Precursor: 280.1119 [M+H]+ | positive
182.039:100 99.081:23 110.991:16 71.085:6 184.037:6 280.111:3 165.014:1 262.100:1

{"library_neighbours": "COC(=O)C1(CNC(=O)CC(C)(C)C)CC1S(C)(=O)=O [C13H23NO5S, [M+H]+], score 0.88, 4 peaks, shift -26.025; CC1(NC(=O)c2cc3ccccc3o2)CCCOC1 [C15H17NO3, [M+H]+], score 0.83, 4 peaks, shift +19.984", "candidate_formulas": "C13H17N3O2S (+1.7 ppm), C11H19FNO4P (+3.8 ppm), C8H17F4N3OS (+6.4 ppm); 24 CHNOPSFCl formulas within 10 ppm", "formula": "C13H17N3O2S", "precursor_ion": "C13H18N3O2S+", "rdbe": "7", "smiles": "CC(C)(C)CC(=O)NCc1noc(-c2cccs2)n1", "instrument": "Bruker timsTOF Pro 2", "collision_energy": "20/40/60 eV combined", "ccs": "164.0"}
